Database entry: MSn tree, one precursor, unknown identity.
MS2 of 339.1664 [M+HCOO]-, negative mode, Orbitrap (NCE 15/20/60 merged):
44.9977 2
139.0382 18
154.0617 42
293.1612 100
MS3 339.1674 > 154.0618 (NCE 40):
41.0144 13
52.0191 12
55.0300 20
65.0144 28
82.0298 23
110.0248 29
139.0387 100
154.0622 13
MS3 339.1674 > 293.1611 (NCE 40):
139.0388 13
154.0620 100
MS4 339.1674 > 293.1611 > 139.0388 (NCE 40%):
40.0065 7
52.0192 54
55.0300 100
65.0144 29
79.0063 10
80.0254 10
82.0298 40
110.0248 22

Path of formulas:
C15H23N4O5- -(C9H15NO3)-> C6H8N3O2-
C15H23N4O5- -(CH2O2)-> C14H21N4O3- -(C9H16NO)-> C5H5N3O2-
FORMULA: C14H22N4O3
SMILES: COC(=O)c1cc(NC(=O)NCC2(C(C)C)CC2)n(C)n1
